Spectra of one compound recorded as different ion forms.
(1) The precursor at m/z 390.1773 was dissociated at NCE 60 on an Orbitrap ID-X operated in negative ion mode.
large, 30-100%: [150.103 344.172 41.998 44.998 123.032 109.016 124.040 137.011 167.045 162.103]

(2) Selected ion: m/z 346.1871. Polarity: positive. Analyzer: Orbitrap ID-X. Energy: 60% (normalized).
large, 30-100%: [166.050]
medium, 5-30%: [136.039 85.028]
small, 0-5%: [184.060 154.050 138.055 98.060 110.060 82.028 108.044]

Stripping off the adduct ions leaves 345.1791 from 390.1773 as [M+HCOO]-, 345.1798 from 346.1871 as [M+H]+.
Molecular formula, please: C17H23N5O3. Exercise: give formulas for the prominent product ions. from the [M+HCOO]- precursor, 344.172 C17H22N5O3-; 167.045 C7H7N2O3-; 150.103 C8H12N3-; 124.040 C6H6NO2-; 41.998 CNO-. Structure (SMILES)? CCc1nc(C2CCN(C(=O)c3ccc(OC)nc3OC)CC2)n[nH]1. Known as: 3-[4-(5-ETHYL-4H-1,2,4-TRIAZOL-3-YL)PIPERIDINE-1-CARBONYL]-2,6-DIMETHOXYPYRIDINE.
